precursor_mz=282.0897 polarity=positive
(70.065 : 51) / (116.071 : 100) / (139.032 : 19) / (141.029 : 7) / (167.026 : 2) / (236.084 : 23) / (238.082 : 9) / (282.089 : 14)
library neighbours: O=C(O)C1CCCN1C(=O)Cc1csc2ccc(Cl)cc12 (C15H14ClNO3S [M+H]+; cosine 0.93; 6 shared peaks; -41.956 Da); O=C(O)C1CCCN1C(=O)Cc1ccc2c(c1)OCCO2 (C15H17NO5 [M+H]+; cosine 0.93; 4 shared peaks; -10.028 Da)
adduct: [M+H]+
candidate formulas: C10H17FNO5P (-1.5 ppm), C14H16ClNO3 (+2.0 ppm), C11H17ClFNO4 (-2.1 ppm), C12H18ClF2NS (+2.7 ppm), C12H13ClFN5 (-6.9 ppm); 33 CHNOPSFCl formulas within 10 ppm
formula: C14H16ClNO3
groups: carboxylic acid, amide, benzene ring, pyrrolidine, aryl chloride
smiles: c1(CCC(=O)N2CCCC2C(=O)O)cccc(Cl)c1
name: (2R)-1-[3-(3-chlorophenyl)propanoyl]pyrrolidine-2-carboxylic acid
instrument: Bruker timsTOF Pro 2
collision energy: 20 eV
ccs: 157.2
